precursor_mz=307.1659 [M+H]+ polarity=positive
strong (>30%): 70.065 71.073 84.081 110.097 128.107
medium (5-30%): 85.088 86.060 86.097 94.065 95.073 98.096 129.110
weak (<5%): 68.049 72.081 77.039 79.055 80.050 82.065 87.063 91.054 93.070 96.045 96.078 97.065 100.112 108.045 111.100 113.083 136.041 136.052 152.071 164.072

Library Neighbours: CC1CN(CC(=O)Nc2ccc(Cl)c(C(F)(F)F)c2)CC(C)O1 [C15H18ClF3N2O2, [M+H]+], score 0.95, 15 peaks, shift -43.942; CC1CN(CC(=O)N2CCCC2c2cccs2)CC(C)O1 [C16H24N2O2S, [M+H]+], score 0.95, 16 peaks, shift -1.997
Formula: C16H22N2O4
Fragments: 128.107 C7H14NO+, 110.097 C7H12N+, 84.081 C5H10N+, 71.073 C4H9N+, 70.065 C4H8N+
Smiles: CC1CN(CC(=O)Nc2ccc3c(c2)OCCO3)CC(C)O1
Instrument: Bruker timsTOF Pro 2
Collision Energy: 60 eV
Ccs: 178.5
